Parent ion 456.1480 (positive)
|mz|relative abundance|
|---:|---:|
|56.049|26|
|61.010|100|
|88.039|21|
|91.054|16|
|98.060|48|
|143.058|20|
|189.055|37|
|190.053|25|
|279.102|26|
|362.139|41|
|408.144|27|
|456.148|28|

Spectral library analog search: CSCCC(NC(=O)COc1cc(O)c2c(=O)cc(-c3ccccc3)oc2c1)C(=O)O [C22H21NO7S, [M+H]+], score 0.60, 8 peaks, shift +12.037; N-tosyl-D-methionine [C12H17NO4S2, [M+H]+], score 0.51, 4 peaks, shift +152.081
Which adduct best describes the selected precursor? [M+H]+
What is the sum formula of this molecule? C24H25NO6S
Peak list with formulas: 362.139 C22H20NO4+, 98.060 C5H8NO+, 61.010 C2H5S+
What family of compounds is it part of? Amino acids, peptides, and analogues
Compound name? EiM07-17099
Canonical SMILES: CSCCC(NC(=O)COc1ccc2c(C)c(Cc3ccccc3)c(=O)oc2c1)C(=O)O
MS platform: Orbitrap ID-X, MSn scans merged into one pseudo-MS2
Which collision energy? stepped or merged NCE 20/30/40/60
